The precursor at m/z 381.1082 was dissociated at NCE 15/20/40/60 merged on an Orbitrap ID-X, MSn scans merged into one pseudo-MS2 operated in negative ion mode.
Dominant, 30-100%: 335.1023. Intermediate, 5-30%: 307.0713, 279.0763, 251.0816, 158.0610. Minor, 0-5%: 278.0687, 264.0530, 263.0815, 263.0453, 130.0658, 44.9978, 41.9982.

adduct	[M+HCOO]-
neutral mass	336.1110
precursor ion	C20H17N2O6-
formula	C19H16N2O4
name	CeMMEC1
smiles	Cn1cc(C(=O)Nc2ccc3c(c2)OCCO3)c2ccccc2c1=O
